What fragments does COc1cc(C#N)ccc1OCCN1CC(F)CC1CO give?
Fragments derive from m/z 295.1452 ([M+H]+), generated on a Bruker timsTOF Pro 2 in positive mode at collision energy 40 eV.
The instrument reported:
mz | Abundance | label
:--- | :--- | :---
148.040 | 0.15 | 
146.098 | 0.25 | C7H13FNO+
128.087 | 0.11 | C7H11FN+
126.092 | 0.15 | C7H12NO+
118.066 | 0.10 | C5H9FNO+
114.072 | 0.25 | C6H9FN+
108.081 | 0.14 | C7H10N+
102.071 | 0.17 | C5H9FN+
101.064 | 0.38 | C5H8FN+
88.056 | 1.00 | C4H7FN+
83.073 | 0.10 | C5H9N+
82.066 | 0.22 | C5H8N+
